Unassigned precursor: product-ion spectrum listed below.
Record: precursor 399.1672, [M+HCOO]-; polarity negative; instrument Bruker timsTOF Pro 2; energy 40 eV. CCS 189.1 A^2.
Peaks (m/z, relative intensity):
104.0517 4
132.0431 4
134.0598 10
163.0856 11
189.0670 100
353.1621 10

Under [M+HCOO]-, neutral M equals 399.1672 - 44.9982 = 354.1690 Da.
Taking C19H22N4O3 from the 52 candidates at 10 ppm (-0.5 ppm error, RDBE 11).
Annotated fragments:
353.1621 C19H21N4O3-, loss of formic acid from the adduct (CH2O2)
189.0670 C10H9N2O2-, loss of C10H14N2O3
134.0598 C8H8NO-, loss of C12H15N3O4
104.0517 C7H6N-, loss of C13H17N3O5
This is N-methyl-4-{[({[4-(methylcarbamoyl)phenyl]methyl}carbamoyl)amino]methyl}benzamide (C19H22N4O3): c1cc(C(=O)NC)ccc1CNC(=O)NCc1ccc(C(=O)NC)cc1
Isomers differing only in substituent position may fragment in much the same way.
